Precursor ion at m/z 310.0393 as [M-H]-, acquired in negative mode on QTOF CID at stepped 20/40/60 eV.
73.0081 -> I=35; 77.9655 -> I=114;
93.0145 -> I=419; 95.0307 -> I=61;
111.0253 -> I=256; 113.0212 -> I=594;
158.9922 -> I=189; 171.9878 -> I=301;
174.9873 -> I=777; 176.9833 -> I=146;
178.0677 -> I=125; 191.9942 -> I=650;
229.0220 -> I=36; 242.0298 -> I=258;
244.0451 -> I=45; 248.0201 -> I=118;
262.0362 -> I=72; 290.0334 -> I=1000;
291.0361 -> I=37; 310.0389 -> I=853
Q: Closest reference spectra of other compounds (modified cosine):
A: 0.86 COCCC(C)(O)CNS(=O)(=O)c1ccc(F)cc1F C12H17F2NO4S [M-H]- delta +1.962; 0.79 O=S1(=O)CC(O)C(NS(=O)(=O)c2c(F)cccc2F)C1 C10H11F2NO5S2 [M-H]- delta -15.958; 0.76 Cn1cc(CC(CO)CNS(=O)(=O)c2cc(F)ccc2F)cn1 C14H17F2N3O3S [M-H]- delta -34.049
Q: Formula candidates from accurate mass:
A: C11H15F2NO3S2 (+1.4 ppm), C12H8F3N5S (+4.3 ppm), C7H16Cl2FN3O5 (+4.7 ppm), C9H15ClFN5S2 (+7.8 ppm), C14H9ClF3N3 (+9.2 ppm); 69 CHNOPSFCl formulas within 10 ppm
Q: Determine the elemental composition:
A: C11H15F2NO3S2
Q: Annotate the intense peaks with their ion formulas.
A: 290.0334 C11H13FNO3S2-, 248.0201 C9H8F2NO3S-, 242.0298 C10H9FNO3S-, 191.9942 C6H4F2NO2S-, 171.9878 C6H3FNO2S-, 158.9922 C6H4FO2S-, 113.0212 C6H3F2-, 93.0145 C6H2F-
Q: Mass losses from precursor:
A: FH (hydrogen fluoride) to 290.0334
Q: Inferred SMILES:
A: CSCC(C)(O)CNS(=O)(=O)c1ccc(F)cc1F
